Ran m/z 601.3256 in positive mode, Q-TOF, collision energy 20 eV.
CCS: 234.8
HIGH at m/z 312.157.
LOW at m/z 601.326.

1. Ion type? [2M+Na]+
2. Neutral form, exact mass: 289.1678
3. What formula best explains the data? C17H23NO3
4. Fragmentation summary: 312.157 C17H23NNaO3+
